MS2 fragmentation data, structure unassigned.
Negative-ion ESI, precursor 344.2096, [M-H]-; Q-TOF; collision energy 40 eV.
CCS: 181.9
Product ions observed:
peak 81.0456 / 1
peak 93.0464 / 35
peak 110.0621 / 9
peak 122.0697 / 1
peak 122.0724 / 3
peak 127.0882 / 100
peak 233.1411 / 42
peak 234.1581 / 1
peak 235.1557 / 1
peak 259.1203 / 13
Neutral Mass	345.2165
Precursor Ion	C18H26N5O2-
Fragments	259.1203 C13H15N4O2-, 233.1411 C12H17N4O-, 127.0882 C6H11N2O-, 110.0621 C6H8NO-, 93.0464 C5H5N2-
Formula	C18H27N5O2
Rdbe	8
Groups	amide, urea, piperidine, pyrazole
Smiles	C1CN(C(=O)C2CCCN(C(=O)NC3CCCC3)C2)Cc2cn[nH]c21
Name	N-cyclopentyl-3-{1H,4H,5H,6H,7H-pyrazolo[4,3-c]pyridine-5-carbonyl}piperidine-1-carboxamide
